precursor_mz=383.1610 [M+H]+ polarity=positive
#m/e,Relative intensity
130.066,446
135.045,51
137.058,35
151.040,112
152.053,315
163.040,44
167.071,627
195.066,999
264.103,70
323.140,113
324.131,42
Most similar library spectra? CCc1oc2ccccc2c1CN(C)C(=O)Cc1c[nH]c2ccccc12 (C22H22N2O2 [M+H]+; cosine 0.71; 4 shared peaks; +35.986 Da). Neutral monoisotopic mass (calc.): 382.1529. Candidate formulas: C14H28ClN4O4P (+0.1 ppm), C21H22N2O5 (+2.2 ppm), C13H27Cl2F3N4O (+6.1 ppm); 108 CHNOPSFCl formulas within 10 ppm. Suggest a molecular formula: C21H22N2O5. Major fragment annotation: 323.140 C19H19N2O3+, 195.066 C10H11O4+, 167.071 C9H11O3+, 151.040 C8H7O3+, 130.066 C9H8N+. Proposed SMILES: COC(=O)C(NC(=O)CCc1c[nH]c2ccccc12)c1ccc(OC)c(O)c1. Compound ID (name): methyl 2-(3-hydroxy-4-methoxyphenyl)-2-[3-(1H-indol-3-yl)propanamido]acetate. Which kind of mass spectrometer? Bruker timsTOF Pro 2. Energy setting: stepped 20/40/60 eV. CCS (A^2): 185.5.
